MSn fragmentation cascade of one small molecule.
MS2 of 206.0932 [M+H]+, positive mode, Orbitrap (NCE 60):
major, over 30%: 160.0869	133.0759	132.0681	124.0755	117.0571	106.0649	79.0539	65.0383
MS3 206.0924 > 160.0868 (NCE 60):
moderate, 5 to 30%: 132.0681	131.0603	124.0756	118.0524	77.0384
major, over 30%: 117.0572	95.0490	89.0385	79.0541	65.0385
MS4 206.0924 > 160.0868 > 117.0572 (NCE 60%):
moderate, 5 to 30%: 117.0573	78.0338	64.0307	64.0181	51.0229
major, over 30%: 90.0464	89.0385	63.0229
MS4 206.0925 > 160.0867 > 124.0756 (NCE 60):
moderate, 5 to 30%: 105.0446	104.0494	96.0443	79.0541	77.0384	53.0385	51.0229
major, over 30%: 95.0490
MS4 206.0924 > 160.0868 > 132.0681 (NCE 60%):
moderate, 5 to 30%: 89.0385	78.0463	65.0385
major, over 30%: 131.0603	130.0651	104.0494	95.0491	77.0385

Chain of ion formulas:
C10H12N3O2+ -(CH2O2)-> C9H10N3+ -(CH3N2)-> C8H7N+
C10H12N3O2+ -(CH2O2)-> C9H10N3+ -(CH2N)-> C8H8N2+
formula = C10H11N3O2
smiles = Cc1cnc2c(c1)c(C)nn2CC(=O)O
